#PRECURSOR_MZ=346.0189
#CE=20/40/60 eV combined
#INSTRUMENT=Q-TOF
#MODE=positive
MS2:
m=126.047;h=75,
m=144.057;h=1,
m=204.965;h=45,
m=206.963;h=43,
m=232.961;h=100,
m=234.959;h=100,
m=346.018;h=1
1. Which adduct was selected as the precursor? [M+H]+
2. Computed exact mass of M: 345.0113
3. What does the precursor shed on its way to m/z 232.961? C4H7N3O
4. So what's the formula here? C15H12BrN3O2
5. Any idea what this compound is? 6-bromo-N-[(5-methyl-1,2,4-oxadiazol-3-yl)methyl]naphthalene-2-carboxamide
6. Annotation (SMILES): Cc1nc(CNC(=O)c2ccc3cc(Br)ccc3c2)no1
